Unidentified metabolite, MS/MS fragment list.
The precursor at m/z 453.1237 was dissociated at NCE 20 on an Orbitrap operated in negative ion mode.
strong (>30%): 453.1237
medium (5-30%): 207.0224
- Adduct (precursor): [M-H]-
- How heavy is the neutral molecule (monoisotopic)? 454.1311
- What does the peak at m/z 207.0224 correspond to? C9H7N2O2S-
- Precursor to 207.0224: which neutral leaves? C13H14N2O3
- Chemical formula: C22H22N4O5S
- Groups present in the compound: amide, benzene ring, pyridine, piperidine, thiazole
- What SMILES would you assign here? Cn1ccc(C(=O)N2CCCCC2C(=O)Nc2nc3cc4c(cc3s2)OCCO4)cc1=O
